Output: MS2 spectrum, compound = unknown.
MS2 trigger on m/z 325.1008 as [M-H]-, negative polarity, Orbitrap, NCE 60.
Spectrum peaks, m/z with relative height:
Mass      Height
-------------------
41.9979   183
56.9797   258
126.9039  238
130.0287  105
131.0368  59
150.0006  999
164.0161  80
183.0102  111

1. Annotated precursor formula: C18H17N2O2S-
2. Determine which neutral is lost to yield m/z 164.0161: C10H11NO
3. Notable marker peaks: 41.9979 = cyanate
4. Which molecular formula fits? C18H18N2O2S
5. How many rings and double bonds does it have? 11
6. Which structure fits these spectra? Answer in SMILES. CC(C)c1cccc(NC(=O)Cn2ccc3sccc3c2=O)c1
7. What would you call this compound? 2-{4-OXO-4H,5H-THIENO[3,2-C]PYRIDIN-5-YL}-N-[3-(PROPAN-2-YL)PHENYL]ACETAMIDE
